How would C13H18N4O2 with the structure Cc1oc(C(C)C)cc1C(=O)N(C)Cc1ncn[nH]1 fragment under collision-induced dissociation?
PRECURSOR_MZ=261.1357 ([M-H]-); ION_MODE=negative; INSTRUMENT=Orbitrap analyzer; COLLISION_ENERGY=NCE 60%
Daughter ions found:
Major [> 30 %] at m/z 123.0810.
Moderate [5–30 %] at m/z 55.0184, 81.0336, 107.0497, 111.0671, 121.0653, 137.0476.
Minor [≤ 5 %] at m/z 41.0028, 41.9980, 68.0249, 82.0405, 95.0496, 105.0702, 107.0609, 123.0445, 180.1023.
